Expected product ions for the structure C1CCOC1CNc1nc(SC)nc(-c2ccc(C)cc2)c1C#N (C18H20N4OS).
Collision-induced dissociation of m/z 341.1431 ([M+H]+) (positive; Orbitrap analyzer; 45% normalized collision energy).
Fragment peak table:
strong (>30%): 257.085
medium (5-30%): 85.064 67.054 269.085 341.143 57.070 43.018
weak (<5%): 209.082
